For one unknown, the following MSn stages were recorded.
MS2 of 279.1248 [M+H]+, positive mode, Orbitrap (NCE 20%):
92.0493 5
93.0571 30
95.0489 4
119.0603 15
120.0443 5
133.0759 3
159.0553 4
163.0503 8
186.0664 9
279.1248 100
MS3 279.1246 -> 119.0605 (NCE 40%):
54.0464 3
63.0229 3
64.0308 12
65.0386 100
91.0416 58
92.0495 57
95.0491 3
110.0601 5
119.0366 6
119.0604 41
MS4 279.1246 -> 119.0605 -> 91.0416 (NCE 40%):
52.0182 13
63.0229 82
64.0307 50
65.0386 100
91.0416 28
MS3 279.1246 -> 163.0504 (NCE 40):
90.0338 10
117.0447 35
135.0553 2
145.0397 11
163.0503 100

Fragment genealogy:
C16H15N4O+ -(C9H8N2O)-> C7H7N2+ -(CH2N)-> C6H5N+
formula	C16H14N4O
class	Carboxylic acids and derivatives / Amino acids, peptides, and analogues
smiles	CC1=NN(c2ccccc2)C(=O)C1N=Nc1ccccc1
